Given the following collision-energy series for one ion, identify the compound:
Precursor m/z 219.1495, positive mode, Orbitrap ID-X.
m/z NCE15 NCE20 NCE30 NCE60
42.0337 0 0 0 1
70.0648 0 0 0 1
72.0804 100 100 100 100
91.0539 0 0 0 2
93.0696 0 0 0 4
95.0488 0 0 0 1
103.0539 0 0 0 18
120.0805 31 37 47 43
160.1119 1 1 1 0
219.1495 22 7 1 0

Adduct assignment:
[M+H]+
Determine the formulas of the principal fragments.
120.0805 C8H10N+, 103.0539 C8H7+, 72.0804 C4H10N+
Formula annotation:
C13H18N2O
Annotation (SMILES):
CN1C(=O)C(Cc2ccccc2)NC1(C)C
